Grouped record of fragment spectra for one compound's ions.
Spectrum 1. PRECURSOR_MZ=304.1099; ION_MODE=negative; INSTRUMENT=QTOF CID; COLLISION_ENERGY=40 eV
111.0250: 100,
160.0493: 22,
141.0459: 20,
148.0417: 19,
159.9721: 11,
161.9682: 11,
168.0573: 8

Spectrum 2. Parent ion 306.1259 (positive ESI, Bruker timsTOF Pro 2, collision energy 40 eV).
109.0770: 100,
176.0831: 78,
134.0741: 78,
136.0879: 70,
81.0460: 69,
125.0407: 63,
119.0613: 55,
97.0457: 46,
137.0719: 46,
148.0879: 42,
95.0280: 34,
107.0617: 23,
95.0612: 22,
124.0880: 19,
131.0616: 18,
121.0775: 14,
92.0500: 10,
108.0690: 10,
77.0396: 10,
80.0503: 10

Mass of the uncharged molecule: 305.1172 from 304.1099 as [M-H]-; 305.1186 from 306.1259 as [M+H]+.
Which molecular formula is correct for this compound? C15H16FN3O3
Can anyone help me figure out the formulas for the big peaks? from the [M-H]- precursor, 111.0250 C6H4FO-
Top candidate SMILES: O=C(COc1ccccc1F)NC1CCOC1c1ccn[nH]1
